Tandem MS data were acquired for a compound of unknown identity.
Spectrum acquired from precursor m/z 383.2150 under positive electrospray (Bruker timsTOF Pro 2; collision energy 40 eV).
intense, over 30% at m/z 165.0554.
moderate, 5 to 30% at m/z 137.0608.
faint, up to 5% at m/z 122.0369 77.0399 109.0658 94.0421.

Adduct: [M+H]+
Neutral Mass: 382.2068
Precursor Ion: C20H29F2N2O3+
Fragments: 165.0554 C9H9O3+
Formula: C20H28F2N2O3
Rdbe: 7
Groups: amide; methoxy; secondary amine; benzene ring; piperidine
Smiles: COc1ccc(C(=O)N2CCC(NC(C)C3CC(F)(F)C3)CC2)cc1OC
